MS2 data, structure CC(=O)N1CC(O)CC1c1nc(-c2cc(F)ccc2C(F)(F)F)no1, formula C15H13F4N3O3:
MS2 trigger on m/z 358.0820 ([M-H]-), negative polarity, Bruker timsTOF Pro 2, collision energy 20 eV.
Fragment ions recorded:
358.083; 12 | 286.035; 5 | 257.035; 100 | 109.041; 7 | 100.042; 2
